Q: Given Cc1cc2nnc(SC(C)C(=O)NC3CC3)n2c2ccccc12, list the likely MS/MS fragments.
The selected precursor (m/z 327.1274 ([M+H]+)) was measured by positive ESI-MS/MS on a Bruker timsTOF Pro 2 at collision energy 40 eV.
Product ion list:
abundant, over 30%:
142.066 / 214.044 [C11H8N3S+] / 242.075 [C13H12N3S+]
less abundant, 5 to 30%:
157.077 / 158.084 / 184.088 [C11H10N3+] / 216.060 [C11H10N3S+] / 270.071 [C14H12N3OS+]
low abundance, up to 5%:
84.082 [C5H10N+] / 183.091 / 200.041 / 201.048
